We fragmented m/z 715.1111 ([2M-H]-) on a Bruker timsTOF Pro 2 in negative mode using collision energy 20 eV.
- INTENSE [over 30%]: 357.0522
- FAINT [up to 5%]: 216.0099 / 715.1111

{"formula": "C15H13F3N2O3S", "smiles": "c1cc(C(F)(F)F)nc2sc(C(=O)N3CCC(C(=O)O)C3)c(C)c12"}
